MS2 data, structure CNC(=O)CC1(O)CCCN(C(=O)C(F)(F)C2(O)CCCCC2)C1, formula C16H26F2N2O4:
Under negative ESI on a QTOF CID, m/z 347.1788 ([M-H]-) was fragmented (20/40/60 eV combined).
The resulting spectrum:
[72.045, 2] "C3H6NO-"; [92.050, 3] "C6H6N-"; [96.046, 11] "C5H6NO-"; [108.045, 7] "C6H6NO-"; [136.040, 11] "C7H6NO2-"; [156.047, 5] "C7H7FNO2-"; [176.053, 100] "C7H8F2NO2-"; [231.095, 11] "C10H13F2N2O2-"; [249.106, 14] "C10H15F2N2O3-"; [274.127, 21] "C13H18F2NO3-";
[307.168, 2] "C16H23N2O4-"; [347.179, 27] "C16H25F2N2O4-"
